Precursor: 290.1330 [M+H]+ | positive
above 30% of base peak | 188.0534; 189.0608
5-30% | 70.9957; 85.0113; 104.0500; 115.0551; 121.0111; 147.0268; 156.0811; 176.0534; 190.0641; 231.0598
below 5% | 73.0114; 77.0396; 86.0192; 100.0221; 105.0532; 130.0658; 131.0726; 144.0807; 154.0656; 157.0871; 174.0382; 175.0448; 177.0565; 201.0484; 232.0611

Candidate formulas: C10H14F3N7 (-1.9 ppm), C15H19N3OS (+2.9 ppm), C20H16FN (-3.3 ppm), C13H21FNO3P (+4.9 ppm), C7H15F4N7O (-5.9 ppm); 27 CHNOPSFCl formulas within 10 ppm. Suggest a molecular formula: C15H19N3OS. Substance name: 1-[(4-methyl-2-phenyl-1,3-thiazol-5-yl)methyl]-3-(propan-2-yl)urea. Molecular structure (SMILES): Cc1nc(-c2ccccc2)sc1CNC(=O)NC(C)C. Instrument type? Bruker timsTOF Pro 2. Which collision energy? 60 eV. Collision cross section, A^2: 172.3.
